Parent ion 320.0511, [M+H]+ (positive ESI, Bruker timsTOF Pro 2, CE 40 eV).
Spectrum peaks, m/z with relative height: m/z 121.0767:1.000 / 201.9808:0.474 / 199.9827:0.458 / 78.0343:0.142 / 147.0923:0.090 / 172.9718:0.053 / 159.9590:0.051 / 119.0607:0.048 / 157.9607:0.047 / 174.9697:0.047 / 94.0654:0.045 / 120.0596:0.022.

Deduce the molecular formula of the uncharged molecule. C13H14BrN5. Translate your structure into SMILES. Brc1cnc(N2CCN(c3ccccn3)CC2)nc1.
